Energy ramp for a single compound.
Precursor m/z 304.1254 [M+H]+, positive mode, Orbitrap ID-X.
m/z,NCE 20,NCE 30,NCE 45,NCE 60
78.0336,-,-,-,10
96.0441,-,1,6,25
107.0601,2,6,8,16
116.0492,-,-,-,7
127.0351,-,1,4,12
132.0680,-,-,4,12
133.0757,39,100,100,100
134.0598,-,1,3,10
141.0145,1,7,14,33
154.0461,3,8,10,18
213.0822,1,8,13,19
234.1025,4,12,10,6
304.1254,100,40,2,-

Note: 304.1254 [C16H16F2N3O+] is the top peak at low CE, replaced by 133.0757 [C8H9N2+] once the energy is high.
MS2 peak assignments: 234.1025 C15H12N3+, 154.0461 C8H6F2N+, 141.0145 C7H3F2O+, 133.0757 C8H9N2+, 132.0680 C8H8N2+, 107.0601 C6H7N2+, 96.0441 C5H6NO+. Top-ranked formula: C16H15F2N3O. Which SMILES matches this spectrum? CN(C(=O)c1c(F)cccc1F)C1CN(c2ccccn2)C1.
